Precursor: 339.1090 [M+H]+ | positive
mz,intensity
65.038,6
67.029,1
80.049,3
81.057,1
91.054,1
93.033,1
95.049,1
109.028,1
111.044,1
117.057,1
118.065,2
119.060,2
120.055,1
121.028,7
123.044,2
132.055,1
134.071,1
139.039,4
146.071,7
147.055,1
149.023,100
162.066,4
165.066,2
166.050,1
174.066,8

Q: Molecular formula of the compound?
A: C17H14N4O4
Q: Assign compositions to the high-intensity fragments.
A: 174.066 C9H8N3O+, 149.023 C8H5O3+, 121.028 C7H5O2+
Q: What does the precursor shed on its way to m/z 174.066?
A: C8H7NO3
Q: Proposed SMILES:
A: O=C(c1ccc2c(c1)OCO2)N1CCc2nc3cc[nH]n3c(=O)c2C1
Q: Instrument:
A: Orbitrap ID-X
Q: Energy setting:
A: NCE 60%
